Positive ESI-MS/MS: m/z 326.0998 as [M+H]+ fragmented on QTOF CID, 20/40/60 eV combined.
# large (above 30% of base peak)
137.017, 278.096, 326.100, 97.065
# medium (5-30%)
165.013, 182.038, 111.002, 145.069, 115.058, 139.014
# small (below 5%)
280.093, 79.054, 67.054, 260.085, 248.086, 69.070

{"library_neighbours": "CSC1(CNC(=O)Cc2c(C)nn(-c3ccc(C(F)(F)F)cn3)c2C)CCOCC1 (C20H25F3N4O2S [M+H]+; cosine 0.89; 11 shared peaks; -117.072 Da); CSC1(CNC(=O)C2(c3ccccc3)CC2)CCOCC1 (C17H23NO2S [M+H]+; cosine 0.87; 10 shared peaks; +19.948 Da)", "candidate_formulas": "C11H20NO8P (-0.4 ppm), C14H19N3O2S2 (+2.0 ppm), C9H20ClF3N3O2P (-2.6 ppm), C10H19N3O7S (-5.7 ppm), C9H19F4N3OS2 (+6.0 ppm); 61 CHNOPSFCl formulas within 10 ppm", "formula": "C14H19N3O2S2", "fragments": "278.096 C13H16N3O2S+, 137.017 C6H5N2S+, 97.065 C6H9O+", "neutral_losses": "CH4S (methanethiol) to 278.096", "smiles": "CSC1(CNC(=O)Cc2cn3ccsc3n2)CCOCC1"}
